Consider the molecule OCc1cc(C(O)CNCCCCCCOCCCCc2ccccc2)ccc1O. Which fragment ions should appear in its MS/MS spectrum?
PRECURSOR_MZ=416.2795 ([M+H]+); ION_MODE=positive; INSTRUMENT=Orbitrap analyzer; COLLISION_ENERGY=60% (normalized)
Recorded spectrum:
55.0543 (21), 79.0543 (3), 81.0699 (2), 91.0543 (100), 98.0966 (3), 105.0701 (12), 121.0651 (8), 131.0859 (3), 133.0528 (3), 133.0652 (16), 135.0808 (9), 147.0683 (4), 148.0762 (8), 149.0841 (3), 160.0763 (3), 230.1550 (3)
